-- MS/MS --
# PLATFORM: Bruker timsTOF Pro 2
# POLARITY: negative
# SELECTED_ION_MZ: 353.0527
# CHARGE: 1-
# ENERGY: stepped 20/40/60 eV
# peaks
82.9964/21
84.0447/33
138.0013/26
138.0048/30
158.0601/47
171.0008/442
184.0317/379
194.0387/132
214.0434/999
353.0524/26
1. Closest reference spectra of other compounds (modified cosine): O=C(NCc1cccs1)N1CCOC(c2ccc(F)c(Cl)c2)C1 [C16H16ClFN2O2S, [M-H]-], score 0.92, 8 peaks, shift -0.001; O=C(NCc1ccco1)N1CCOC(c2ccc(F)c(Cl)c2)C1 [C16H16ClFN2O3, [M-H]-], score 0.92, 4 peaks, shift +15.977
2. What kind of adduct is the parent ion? [M-H]-
3. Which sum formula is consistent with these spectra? C16H16ClFN2O2S
4. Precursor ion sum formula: C16H15ClFN2O2S-
5. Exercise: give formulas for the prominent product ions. 184.0317 C9H8ClFN-; 158.0601 C10H8NO-; 84.0447 C4H6NO-
6. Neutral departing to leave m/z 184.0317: C7H7NO2S
7. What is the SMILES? O=C(NCc1ccsc1)N1CCOC(c2ccc(F)c(Cl)c2)C1
8. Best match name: 2-(3-chloro-4-fluorophenyl)-N-[(thiophen-3-yl)methyl]morpholine-4-carboxamide
